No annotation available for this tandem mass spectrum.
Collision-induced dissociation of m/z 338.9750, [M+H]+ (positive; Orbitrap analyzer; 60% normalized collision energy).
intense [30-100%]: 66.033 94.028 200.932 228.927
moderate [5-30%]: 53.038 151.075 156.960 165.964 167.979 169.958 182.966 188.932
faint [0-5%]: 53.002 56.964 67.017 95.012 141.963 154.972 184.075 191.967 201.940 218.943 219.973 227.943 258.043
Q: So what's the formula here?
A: C14H8Cl2N2O2S
Q: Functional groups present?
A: amide; benzene ring; furan; thiophene; aryl chloride
Q: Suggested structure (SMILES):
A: O=C(NN=Cc1ccoc1)c1sc2cccc(Cl)c2c1Cl
